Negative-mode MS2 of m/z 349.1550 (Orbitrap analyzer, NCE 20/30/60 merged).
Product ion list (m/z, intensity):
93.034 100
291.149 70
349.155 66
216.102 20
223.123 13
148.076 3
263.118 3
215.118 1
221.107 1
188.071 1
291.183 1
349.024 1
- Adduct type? [M-H]-
- Anyone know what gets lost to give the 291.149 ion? C2H2O2
- Provide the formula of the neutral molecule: C21H22N2O3
- What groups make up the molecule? amide; benzene ring
- Canonical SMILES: C1Cc2ccc(NC(=O)COc3ccccc3)cc2N(C(=O)C2CC2)C1
